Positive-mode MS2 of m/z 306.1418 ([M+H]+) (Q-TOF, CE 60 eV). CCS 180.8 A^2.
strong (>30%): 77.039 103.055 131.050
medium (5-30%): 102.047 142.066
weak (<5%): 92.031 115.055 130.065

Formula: C16H17F2N3O
Groups: amide, benzene ring, pyrazole
Smiles: O=C(Nc1cnn(CC(F)F)c1)c1ccc(C2CCC2)cc1
